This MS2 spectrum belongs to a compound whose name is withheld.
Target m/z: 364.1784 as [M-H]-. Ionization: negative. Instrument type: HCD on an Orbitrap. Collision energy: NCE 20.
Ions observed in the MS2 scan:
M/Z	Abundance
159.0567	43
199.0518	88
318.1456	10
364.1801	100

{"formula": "C20H23N5O2", "smiles": "c1(C)cc(C2CCCN(C(=O)Cn3cc(C(N)=O)c4ccccc43)C2)n[nH]1"}
